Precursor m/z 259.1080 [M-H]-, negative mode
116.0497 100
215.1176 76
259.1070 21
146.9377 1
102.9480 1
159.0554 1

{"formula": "C14H16N2O3", "class": "Amino acids, peptides, and analogues", "smiles": "CCCC(NC(=O)c1cc2ccccc2[nH]1)C(=O)O", "instrument": "Orbitrap ID-X", "collision_energy": "NCE 20/30/60 merged"}
